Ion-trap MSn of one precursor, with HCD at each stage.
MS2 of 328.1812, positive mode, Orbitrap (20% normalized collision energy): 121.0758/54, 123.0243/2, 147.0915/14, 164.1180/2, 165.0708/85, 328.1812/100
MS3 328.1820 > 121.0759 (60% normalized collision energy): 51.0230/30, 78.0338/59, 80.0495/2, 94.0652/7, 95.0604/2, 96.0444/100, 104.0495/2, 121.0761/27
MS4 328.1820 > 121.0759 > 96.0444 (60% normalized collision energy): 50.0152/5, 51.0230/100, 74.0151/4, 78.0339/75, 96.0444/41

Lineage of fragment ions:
C19H23FN3O+ -(C12H14FNO)-> C7H9N2+
1. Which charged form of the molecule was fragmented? [M+H]+
2. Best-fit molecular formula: C19H22FN3O
3. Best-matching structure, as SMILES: O=C(CCCN1CCN(c2ccccn2)CC1)c1ccc(F)cc1
4. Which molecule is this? Azaperone
